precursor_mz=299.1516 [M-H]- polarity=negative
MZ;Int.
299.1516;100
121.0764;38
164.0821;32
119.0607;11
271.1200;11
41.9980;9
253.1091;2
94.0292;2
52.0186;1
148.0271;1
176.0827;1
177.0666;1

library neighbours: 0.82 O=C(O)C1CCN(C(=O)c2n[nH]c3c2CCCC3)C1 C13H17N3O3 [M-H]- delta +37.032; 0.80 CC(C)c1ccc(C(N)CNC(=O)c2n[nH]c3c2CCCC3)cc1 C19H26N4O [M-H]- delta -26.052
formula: C16H20N4O2
diagnostic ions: 41.9980 = cyanate
smiles: CCOc1ncccc1CNC(=O)c1n[nH]c2c1CCCC2
name: N-[(2-ETHOXYPYRIDIN-3-YL)METHYL]-4,5,6,7-TETRAHYDRO-1H-INDAZOLE-3-CARBOXAMIDE
instrument: Orbitrap ID-X
collision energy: NCE 20/45/60 merged
